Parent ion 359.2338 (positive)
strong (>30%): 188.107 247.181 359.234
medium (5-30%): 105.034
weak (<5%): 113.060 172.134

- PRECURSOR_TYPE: [M+H]+
- Predicted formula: C21H30N2O3
- Top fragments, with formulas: 247.181 C15H23N2O+, 188.107 C12H14NO+, 105.034 C7H5O+
- Molecular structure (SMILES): c1ccccc1C(=O)N1CCC(N(CCC)C(=O)C2CCOC2C)CC1
- Which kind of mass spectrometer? Bruker timsTOF Pro 2
- Which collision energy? 20 eV
- Collision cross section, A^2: 190.9
